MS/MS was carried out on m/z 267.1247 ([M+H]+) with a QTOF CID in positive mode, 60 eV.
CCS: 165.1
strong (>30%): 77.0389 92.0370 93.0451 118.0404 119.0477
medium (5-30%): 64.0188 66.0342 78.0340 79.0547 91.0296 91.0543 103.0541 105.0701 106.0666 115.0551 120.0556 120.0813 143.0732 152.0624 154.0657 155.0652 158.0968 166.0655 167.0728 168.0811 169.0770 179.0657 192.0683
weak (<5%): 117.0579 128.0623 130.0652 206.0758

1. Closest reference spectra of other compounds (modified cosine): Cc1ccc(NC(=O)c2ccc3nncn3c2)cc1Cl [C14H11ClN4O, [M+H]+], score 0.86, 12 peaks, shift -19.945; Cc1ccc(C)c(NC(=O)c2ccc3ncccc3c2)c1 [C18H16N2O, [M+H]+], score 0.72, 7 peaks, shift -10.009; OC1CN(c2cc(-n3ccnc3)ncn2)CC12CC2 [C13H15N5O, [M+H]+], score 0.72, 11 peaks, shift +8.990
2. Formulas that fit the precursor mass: C12H23FOS2 (0.0 ppm), C15H14N4O (+2.5 ppm), C15H22S2 (+4.2 ppm), C14H18O5 (+7.5 ppm); 18 CHNOPSFCl formulas within 10 ppm
3. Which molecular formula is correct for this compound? C15H14N4O
4. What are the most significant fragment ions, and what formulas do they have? 120.0813 C8H10N+; 120.0556 C6H6N3+; 119.0477 C8H7O+; 118.0404 C6H4N3+; 77.0389 C6H5+
5. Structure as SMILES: Cc1ccc(NC(=O)c2ccc3nncn3c2)c(C)c1
